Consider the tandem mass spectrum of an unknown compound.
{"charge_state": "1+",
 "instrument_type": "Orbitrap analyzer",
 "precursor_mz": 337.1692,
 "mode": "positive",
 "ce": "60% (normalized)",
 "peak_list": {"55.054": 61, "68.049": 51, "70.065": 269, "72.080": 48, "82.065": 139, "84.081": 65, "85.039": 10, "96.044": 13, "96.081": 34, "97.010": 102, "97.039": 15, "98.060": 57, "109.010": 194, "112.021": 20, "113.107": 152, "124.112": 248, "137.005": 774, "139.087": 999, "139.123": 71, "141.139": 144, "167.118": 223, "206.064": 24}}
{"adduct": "[M+H]+", "formula": "C16H24N4O2S", "groups": "amide, tertiary amine, urea, pyrrolidine, thiophene", "smiles": "N1(C(=O)CC(NC(N)=O)c2cccs2)CCC(N2CCCC2)C1"}
